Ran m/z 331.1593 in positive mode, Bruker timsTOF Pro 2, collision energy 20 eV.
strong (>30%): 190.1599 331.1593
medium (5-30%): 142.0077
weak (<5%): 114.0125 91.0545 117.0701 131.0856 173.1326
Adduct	[M+H]+
Formula	C17H22N4OS
Groups	amide, thioether, benzene ring, pyrrolidine
Smiles	c1cccc(C(CC)C2CCCN2C(=O)CSc2nnc[nH]2)c1
